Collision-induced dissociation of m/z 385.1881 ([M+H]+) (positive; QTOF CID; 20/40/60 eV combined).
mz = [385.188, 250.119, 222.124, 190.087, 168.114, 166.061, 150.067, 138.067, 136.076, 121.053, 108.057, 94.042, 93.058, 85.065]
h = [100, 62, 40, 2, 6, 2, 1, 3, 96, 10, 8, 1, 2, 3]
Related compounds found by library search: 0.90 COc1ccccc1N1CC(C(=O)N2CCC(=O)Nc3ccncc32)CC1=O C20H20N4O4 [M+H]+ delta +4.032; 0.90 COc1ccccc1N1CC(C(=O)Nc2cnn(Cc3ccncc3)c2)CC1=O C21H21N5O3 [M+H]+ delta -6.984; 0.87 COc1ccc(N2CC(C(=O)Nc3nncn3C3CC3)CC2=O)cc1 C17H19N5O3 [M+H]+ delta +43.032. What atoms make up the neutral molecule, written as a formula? C20H24N4O4. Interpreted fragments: 250.119 C12H16N3O3+; 222.124 C11H16N3O2+; 136.076 C8H10NO+. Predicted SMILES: COc1ccc(N2CC(C(=O)Nc3cnn(CC4CCCO4)c3)CC2=O)cc1.
